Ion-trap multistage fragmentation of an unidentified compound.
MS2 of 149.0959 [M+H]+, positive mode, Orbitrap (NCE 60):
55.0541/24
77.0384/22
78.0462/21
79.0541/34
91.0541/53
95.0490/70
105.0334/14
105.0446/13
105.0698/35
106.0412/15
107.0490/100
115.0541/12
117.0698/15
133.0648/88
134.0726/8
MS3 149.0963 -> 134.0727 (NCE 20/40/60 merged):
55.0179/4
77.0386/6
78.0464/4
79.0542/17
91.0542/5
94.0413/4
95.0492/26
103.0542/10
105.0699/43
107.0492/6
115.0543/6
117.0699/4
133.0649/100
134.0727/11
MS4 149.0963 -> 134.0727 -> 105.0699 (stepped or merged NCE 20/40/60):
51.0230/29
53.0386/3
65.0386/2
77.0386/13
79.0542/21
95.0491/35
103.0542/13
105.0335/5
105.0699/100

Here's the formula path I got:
C10H13O+ -(CH3)-> C9H10O+ -(CHO)-> C8H9+
Give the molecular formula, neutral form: C10H12O
Chemical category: Hydrocarbon derivatives > Tropones
What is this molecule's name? Nezukone
Output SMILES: CC(C)c1cccc(=O)cc1
Which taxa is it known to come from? Etlingera elatior, Alpinia zerumbet
